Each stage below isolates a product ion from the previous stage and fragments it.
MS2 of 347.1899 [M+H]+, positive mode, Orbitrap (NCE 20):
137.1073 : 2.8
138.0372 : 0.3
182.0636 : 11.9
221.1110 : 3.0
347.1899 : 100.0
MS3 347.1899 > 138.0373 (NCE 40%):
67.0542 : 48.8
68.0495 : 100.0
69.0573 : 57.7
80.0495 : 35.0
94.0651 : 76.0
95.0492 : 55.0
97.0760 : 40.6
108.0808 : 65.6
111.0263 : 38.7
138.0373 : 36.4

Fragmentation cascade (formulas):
C18H27N4OS+ -(C11H19N3O)-> C7H8NS+
Formula	C18H26N4OS
Smiles	Cc1nc(C(C)(C)C)sc1C(=O)N(C)Cc1cnc(C(C)C)nc1
